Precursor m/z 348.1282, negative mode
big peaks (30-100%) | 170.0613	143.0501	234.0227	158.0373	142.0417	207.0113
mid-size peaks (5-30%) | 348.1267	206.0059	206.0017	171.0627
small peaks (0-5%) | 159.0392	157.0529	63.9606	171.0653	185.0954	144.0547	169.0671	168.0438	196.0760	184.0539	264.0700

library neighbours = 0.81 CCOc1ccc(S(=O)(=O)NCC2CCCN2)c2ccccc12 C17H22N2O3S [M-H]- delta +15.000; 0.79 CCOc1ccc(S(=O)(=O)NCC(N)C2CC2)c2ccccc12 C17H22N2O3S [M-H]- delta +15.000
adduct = [M-H]-
neutral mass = 349.1348
candidate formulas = C18H23NO4S (+2.0 ppm), C15H22ClF2N3O2 (-4.0 ppm), C13H24ClN5O2S (+4.4 ppm), C16H26ClFNO2P (-5.4 ppm), C18H20FNO5 (+8.4 ppm); 64 CHNOPSFCl formulas within 10 ppm
formula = C18H23NO4S
smiles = CCCOc1ccc2cc(S(=O)(=O)NCC3CCCO3)ccc2c1
name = N-[(oxolan-2-yl)methyl]-6-propoxynaphthalene-2-sulfonamide
instrument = Bruker timsTOF Pro 2
collision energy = 40 eV
ccs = 182.7
